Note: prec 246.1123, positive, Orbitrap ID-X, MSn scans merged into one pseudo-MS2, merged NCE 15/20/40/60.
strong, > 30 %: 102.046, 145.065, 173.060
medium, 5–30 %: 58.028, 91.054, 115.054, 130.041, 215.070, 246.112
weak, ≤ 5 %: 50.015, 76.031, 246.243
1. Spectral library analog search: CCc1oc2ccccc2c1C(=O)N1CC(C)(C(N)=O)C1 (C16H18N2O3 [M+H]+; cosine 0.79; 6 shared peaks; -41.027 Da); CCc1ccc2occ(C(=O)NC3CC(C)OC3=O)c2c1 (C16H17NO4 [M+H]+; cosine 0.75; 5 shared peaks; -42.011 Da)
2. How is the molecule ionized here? [M+H-H2O]+
3. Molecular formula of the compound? C14H17NO4
4. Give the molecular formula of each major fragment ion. 215.070 C13H11O3+, 173.060 C11H9O2+, 145.065 C10H9O+, 130.041 C9H6O+, 102.046 C8H6+
5. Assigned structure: COc1ccc(C2C(C(=O)O)CCC(=O)N2C)cc1
